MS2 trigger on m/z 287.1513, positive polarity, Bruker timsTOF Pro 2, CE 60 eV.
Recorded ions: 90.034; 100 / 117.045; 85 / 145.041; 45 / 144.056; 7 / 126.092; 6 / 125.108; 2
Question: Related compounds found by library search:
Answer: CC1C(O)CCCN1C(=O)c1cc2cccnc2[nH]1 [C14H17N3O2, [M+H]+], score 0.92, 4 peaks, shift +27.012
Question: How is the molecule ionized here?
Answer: [M+H]+
Question: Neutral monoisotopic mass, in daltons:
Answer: 286.1430
Question: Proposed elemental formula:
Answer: C15H18N4O2
Question: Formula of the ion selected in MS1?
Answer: C15H19N4O2+
Question: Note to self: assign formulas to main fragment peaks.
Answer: 145.041 C8H5N2O+; 144.056 C8H6N3+; 126.092 C7H12NO+; 117.045 C7H5N2+; 90.034 C6H4N+
Question: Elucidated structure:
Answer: c1n[nH]c2c(C(=O)NC(C)CN3CCCC3=O)cccc12
